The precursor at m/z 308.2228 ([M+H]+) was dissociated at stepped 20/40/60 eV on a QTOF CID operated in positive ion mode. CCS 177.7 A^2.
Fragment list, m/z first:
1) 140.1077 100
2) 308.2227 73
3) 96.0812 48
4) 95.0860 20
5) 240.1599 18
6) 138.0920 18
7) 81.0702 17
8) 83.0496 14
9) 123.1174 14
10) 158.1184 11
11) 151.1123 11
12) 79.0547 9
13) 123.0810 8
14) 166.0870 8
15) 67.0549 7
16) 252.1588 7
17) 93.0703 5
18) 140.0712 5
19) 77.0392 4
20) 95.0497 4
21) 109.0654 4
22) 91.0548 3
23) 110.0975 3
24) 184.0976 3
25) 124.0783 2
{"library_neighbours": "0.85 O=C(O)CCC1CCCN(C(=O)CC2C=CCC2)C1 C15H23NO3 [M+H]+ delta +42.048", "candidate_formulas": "C18H29NO3 (+2.5 ppm), C11H26FN7O2 (+7.6 ppm), C15H33NO3S (-8.4 ppm); 10 CHNOPSFCl formulas within 10 ppm", "formula": "C18H29NO3", "precursor_ion": "C18H30NO3+", "fragments": "240.1599 C13H22NO3+; 140.1077 C8H14NO+; 138.0920 C8H12NO+; 96.0812 C6H10N+; 95.0860 C7H11+", "smiles": "CC(C)=CC1C(C(=O)N2CCCC(CCC(=O)O)C2)C1(C)C"}
